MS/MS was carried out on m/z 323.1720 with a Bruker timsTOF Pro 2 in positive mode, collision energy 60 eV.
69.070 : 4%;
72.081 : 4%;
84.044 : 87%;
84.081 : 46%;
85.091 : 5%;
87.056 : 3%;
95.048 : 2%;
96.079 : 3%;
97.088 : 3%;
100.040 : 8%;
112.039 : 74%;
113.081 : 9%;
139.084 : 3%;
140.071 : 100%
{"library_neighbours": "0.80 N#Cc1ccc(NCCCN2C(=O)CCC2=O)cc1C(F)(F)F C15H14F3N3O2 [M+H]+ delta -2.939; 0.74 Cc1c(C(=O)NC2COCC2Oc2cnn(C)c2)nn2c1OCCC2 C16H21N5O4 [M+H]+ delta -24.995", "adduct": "[M+H]+", "formula": "C15H22N4O4", "fragments": "140.071 C7H10NO2+; 112.039 C5H6NO2+; 100.040 C4H6NO2+; 84.081 C5H10N+; 84.044 C4H6NO+", "smiles": "O=C1CN(C(=O)NCCCN2C(=O)CCC2=O)CN1CC1CC1"}
